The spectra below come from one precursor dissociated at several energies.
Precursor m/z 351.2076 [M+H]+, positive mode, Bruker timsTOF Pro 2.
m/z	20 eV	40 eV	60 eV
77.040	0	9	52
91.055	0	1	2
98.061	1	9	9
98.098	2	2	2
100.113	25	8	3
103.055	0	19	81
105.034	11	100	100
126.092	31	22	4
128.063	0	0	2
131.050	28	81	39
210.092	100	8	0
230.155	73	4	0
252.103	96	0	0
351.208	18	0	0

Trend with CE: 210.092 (C14H12NO+) dominant early, 105.034 (C7H5O+) dominant late.
Question: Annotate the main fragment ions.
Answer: 252.103 C16H14NO2+, 230.155 C15H20NO+, 210.092 C14H12NO+, 131.050 C9H7O+, 126.092 C7H12NO+, 105.034 C7H5O+, 103.055 C8H7+, 100.113 C6H14N+
Question: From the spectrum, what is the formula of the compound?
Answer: C22H26N2O2
Question: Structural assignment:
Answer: C=C(C)CN(CC)C(=O)CC(NC(=O)c1ccccc1)c1ccccc1
